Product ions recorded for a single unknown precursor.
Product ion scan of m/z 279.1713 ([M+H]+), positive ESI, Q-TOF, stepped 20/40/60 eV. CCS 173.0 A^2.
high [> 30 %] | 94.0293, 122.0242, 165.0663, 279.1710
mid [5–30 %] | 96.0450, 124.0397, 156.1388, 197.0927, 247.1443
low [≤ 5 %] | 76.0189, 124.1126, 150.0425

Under [M+H]+, neutral M equals 279.1713 - 1.0073 = 278.1640 Da.
10 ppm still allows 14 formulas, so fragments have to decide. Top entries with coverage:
C8H22N8OS +1.1 ppm, 14%
C15H22N2O3 +3.5 ppm, 99%
C10H23ClN6O +6.6 ppm, 59%
C9H23N6O2P +7.2 ppm, 37%
We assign C15H22N2O3, which fits the MS/MS peaks best (+3.5 ppm; RDBE = 6).
Which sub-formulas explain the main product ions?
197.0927 C9H13N2O3+, loss of C6H10
165.0663 C8H9N2O2+, loss of C7H14O
156.1388 C9H18NO+, loss of C6H5NO2
124.0397 C6H6NO2+, loss of C9H17NO
122.0242 C6H4NO2+, loss of C9H19NO
96.0450 C5H6NO+, loss of C10H17NO2
94.0293 C5H4NO+, loss of C10H19NO2
The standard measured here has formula C15H22N2O3 and structure COCCN(C(=O)c1cncc(O)c1)C1CCC(C)C1.
